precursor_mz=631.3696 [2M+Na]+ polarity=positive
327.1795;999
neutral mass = 304.1899
formula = C16H24N4O2
fragments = 327.1795 C16H24N4NaO2+
instrument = Bruker timsTOF Pro 2
collision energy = 20 eV
ccs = 247.4
